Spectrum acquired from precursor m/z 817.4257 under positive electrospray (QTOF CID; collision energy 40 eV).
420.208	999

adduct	[2M+Na]+
formula	C20H29F2N3O3
